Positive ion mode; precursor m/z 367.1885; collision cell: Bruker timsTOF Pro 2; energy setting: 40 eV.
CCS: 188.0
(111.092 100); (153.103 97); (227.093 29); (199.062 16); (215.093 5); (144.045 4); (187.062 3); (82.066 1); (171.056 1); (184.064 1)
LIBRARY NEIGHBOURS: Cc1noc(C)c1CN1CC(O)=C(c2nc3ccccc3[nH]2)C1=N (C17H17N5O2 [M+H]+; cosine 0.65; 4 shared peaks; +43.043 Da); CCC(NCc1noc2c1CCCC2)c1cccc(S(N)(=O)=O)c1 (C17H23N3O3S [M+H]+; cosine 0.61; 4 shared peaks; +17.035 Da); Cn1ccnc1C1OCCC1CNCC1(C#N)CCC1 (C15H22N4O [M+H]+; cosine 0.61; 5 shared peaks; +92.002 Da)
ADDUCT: [M+H]+
CANDIDATE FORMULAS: C19H22N6O2 (+2.2 ppm), C16H28F2N2O3S (+6.4 ppm), C20H31O2PS (+8.2 ppm), C19H27FN2O2S (+9.5 ppm); 59 CHNOPSFCl formulas within 10 ppm
FORMULA: C19H22N6O2
SMILES: CCn1c(=O)c2ccccc2n2c(CN3C4CCC3CC(=O)NC4)nnc12
